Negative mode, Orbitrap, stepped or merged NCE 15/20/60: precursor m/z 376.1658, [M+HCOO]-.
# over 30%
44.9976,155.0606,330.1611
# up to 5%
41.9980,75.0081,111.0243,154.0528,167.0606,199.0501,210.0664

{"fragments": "330.1611 C21H20N3O-, 210.0664 C12H8N3O-, 155.0606 C10H7N2-", "formula": "C21H21N3O", "rdbe": "13", "groups": "amide; benzene ring; pyridine", "smiles": "c1cnc(-c2ccncc2)c(CNC(=O)c2ccc(CCC)cc2)c1"}
